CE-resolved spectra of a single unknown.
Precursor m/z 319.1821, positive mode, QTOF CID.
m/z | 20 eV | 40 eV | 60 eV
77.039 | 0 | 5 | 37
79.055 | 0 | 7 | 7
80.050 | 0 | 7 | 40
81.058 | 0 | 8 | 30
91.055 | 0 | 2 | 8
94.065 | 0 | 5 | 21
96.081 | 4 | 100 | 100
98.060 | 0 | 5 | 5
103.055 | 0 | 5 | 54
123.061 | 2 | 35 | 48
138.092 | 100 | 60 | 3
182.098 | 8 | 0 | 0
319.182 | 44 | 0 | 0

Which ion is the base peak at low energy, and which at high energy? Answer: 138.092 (C8H12NO+) and 96.081 (C6H10N+), respectively.
- What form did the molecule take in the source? [M+H]+
- Assign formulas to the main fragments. 138.092 C8H12NO+; 123.061 C8H8F+; 103.055 C8H7+; 96.081 C6H10N+; 94.065 C6H8N+; 81.058 C5H7N+; 80.050 C5H6N+
- Determine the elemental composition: C18H23FN2O2
- Report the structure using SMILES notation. Cc1noc(C)c1C(C)(C)NC(=O)CC(C)c1ccc(F)cc1
